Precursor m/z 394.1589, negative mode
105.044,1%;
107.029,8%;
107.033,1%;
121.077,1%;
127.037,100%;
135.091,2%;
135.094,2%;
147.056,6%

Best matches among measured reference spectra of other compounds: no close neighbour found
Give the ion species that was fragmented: [M+HCOO]-
Best-fit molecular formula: C18H21F2N3O2
What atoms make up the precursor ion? C19H22F2N3O4-
For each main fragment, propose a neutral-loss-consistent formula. 147.056 C8H7N2O-, 127.037 C7H5F2-, 107.029 C7H4F-
Functional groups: amide; benzene ring; pyrazole; aryl fluoride
Structure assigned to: (2S,3S)-N-[2-(3,4-difluorophenyl)ethyl]-2-(1,5-dimethyl-1H-pyrazol-4-yl)oxolane-3-carboxamide
Connectivity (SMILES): Cc1c(C2OCCC2C(=O)NCCc2ccc(F)c(F)c2)cnn1C
Instrument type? Bruker timsTOF Pro 2
Energy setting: 60 eV
CCS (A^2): 189.7
